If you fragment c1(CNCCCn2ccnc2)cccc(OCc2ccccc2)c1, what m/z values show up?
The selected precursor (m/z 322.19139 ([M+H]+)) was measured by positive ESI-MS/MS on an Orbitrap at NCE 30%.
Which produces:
[254.15392,100],[197.09599,47],[322.19126,9],[164.10698,5],[82.06498,5],[202.12288,4],[56.04937,3],[91.05446,3]
